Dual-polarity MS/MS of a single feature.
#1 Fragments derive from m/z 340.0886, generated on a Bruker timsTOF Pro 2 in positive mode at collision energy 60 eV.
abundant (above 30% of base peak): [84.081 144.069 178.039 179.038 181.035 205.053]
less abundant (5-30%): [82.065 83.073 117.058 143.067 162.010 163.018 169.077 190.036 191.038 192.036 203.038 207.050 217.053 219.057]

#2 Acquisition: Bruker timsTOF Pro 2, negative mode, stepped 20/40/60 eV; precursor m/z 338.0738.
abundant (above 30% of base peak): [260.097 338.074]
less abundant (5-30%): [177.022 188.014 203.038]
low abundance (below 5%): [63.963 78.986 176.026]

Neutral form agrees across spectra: 339.0813 from 340.0886 as [M+H]+; 339.0811 from 338.0738 as [M-H]-.
{"formula": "C15H18ClN3O2S", "fragments": "from the [M+H]+ precursor, 205.053 C11H10ClN2+; 203.038 C11H8ClN2+; 179.038 C9H8ClN2+; 144.069 C9H8N2+; 84.081 C5H10N+", "smiles": "CS(=O)(=O)N1CCC(Nc2ccnc3ccc(Cl)cc23)CC1"}
